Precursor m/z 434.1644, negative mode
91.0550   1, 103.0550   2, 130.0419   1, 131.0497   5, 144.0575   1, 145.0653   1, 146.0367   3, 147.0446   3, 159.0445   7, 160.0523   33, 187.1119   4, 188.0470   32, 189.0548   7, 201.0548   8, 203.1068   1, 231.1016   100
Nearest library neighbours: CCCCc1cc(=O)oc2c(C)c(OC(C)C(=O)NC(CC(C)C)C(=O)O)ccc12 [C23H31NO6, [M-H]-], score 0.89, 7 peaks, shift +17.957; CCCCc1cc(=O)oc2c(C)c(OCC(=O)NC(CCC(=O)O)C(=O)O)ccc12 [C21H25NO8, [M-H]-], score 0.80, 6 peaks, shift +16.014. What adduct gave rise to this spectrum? [M-H]-. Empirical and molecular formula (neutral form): C22H29NO6S. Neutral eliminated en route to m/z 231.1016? C8H13NO3S. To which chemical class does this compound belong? Carboxylic acids and derivatives. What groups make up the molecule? carboxylic acid; amide; thioether; benzene ring. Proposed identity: EiM07-16990. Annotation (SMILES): o1c(=O)cc(CCCC)c2ccc(OC(C)C(=O)NC(CCSC)C(=O)O)c(C)c12. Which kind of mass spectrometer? Orbitrap ID-X, MSn scans merged into one pseudo-MS2. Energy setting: NCE 20/30/40/60 merged.
